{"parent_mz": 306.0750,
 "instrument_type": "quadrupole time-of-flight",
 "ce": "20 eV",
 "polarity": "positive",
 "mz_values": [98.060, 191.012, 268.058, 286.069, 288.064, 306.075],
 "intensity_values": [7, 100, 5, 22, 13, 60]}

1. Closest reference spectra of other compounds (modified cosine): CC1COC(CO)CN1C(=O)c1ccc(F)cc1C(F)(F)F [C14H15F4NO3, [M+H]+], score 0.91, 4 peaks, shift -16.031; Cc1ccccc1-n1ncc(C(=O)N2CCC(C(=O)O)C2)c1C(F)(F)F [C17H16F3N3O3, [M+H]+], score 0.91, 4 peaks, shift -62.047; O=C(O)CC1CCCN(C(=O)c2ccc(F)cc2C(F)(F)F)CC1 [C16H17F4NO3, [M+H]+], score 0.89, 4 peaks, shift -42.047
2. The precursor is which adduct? [M+H]+
3. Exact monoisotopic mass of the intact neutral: 305.0675
4. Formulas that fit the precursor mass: C13H11F4NO3 (+0.7 ppm), C19H12FNS (+0.9 ppm), C11H13F6NS (+1.4 ppm), C11H8F5N5 (-7.4 ppm), C19H9F2NO (+8.2 ppm); 58 CHNOPSFCl formulas within 10 ppm
5. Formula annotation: C13H11F4NO3
6. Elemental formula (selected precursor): C13H12F4NO3+
7. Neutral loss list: H2O (water) to 288.064, FH (hydrogen fluoride) to 286.069
8. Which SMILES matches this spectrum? C1CC(C(=O)O)CN1C(=O)c1ccc(F)cc1C(F)(F)F
